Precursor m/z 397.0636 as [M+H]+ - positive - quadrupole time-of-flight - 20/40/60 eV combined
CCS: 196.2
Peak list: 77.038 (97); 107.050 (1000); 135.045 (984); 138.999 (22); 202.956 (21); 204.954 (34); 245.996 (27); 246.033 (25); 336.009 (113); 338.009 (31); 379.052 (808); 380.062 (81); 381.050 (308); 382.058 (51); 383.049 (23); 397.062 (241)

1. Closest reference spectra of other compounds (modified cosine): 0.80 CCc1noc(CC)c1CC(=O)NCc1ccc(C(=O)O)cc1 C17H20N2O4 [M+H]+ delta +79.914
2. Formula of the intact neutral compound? C17H17ClN2O5S
3. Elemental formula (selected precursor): C17H18ClN2O5S+
4. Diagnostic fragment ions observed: 77.038 = phenyl
5. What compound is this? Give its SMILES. CN(C)S(=O)(=O)c1ccc(Cl)c(C(=O)NCc2ccc(C(=O)O)cc2)c1
